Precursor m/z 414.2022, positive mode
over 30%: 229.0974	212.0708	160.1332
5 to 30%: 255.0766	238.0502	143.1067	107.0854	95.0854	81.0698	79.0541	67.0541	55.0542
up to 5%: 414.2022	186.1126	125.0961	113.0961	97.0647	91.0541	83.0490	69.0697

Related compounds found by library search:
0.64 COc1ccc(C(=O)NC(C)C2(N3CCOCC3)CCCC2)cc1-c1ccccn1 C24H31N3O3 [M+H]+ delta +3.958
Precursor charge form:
[M+H]+
What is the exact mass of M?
413.1951
Predicted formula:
C22H27N3O5
Note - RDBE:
11
Canonical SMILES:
NC(=O)c1ccccc1Oc1ccc(NC(=O)NC(CCO)C2CCOCC2)cc1
Instrument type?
Orbitrap ID-X
CE:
stepped or merged NCE 20/30/60
